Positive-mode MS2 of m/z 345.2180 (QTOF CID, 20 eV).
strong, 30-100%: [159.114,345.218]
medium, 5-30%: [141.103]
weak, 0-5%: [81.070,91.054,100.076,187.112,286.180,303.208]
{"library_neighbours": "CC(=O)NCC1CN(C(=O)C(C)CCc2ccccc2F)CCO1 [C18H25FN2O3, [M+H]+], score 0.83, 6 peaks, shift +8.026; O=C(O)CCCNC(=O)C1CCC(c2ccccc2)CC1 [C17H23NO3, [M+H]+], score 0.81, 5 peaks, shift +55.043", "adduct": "[M+H]+", "formula": "C20H28N2O3", "precursor_ion": "C20H29N2O3+", "fragments": "159.114 C7H15N2O2+; 141.103 C7H13N2O+; 91.054 C7H7+", "groups": "amide, benzene ring, morpholine", "smiles": "CC(=O)NCC1CN(C(=O)C2CCC(c3ccccc3)CC2)CCO1", "name": "N-{[4-(4-phenylcyclohexanecarbonyl)morpholin-2-yl]methyl}acetamide"}
